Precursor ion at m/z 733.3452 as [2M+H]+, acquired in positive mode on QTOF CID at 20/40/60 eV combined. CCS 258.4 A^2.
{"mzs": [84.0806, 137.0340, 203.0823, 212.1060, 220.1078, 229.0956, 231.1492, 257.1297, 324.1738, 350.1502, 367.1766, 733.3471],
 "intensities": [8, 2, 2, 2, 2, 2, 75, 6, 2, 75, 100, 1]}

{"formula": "C20H22N4O3", "diagnostic_ions": "84.0806 = tetrahydropyridinium (piperidine type)", "smiles": "COc1ccc2[nH]cc(C3CCN(C(=O)c4cc(C(N)=O)c[nH]4)CC3)c2c1", "name": "5-[4-(5-methoxy-1H-indol-3-yl)piperidine-1-carbonyl]-1H-pyrrole-3-carboxamide"}
